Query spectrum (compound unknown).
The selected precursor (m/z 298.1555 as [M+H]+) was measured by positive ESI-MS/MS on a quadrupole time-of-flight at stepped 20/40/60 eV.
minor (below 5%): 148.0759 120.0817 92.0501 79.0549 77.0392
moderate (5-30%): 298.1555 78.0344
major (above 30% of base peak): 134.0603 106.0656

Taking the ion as [M+H]+, the neutral mass is 298.1555 - 1.0073 = 297.1482 Da.
formula_candidates=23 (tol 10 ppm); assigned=C17H19N3O2; error=+1.7 ppm; rdbe=10
Product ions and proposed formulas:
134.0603 C8H8NO+, loss of C9H12N2O
106.0656 C7H8N+, loss of C10H12N2O2
78.0344 C5H4N+, loss of C12H16N2O2
Portions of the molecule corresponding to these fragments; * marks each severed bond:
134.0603 *C(=O)CCc1ccccn1
106.0656 *CCc1ccccn1
Candidate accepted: O=C(CCc1ccccn1)NC1CCOC1c1cccnc1, C17H19N3O2.
WARNING: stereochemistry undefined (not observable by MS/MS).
